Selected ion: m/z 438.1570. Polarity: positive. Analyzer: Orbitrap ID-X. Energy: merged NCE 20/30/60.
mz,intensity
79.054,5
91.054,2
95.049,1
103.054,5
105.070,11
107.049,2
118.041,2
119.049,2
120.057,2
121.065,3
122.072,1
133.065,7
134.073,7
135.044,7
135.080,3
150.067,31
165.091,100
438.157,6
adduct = [M+H]+
precursor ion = C22H21FN5O4+
formula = C22H20FN5O4
rdbe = 15
smiles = COc1ccc(CCNc2ncc3c(=O)n(-c4cccc(F)c4)c(=O)[nH]c3n2)cc1OC
